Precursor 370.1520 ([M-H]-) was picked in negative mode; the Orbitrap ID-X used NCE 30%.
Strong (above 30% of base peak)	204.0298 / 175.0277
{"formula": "C18H21N5O4", "fragments": "204.0298 C10H6NO4-; 175.0277 C9H5NO3-", "smiles": "O=C(NCC(=O)N1CCC(Cn2ccnn2)CC1)c1ccc2c(c1)OCO2"}
